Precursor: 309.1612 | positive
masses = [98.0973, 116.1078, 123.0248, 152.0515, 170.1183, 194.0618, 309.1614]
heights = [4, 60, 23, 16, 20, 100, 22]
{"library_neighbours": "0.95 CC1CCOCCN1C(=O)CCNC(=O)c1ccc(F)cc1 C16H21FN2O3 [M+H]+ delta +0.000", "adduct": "[M+H]+", "formula": "C16H21FN2O3", "groups": "amide, benzene ring, morpholine, aryl fluoride", "smiles": "C1C(C)OC(C)CN1C(=O)CCNC(=O)c1ccc(F)cc1", "instrument": "Bruker timsTOF Pro 2", "collision_energy": "20 eV", "ccs": "176.2"}
